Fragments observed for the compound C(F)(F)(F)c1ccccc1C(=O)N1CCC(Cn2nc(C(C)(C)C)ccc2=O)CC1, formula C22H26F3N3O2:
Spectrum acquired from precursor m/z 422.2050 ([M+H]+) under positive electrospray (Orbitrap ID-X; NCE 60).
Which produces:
[57.070,0.04]
[81.070,0.06]
[98.096,0.03]
[145.026,0.17]
[153.102,0.18]
[165.102,0.12]
[173.021,1.00]
[233.165,0.06]
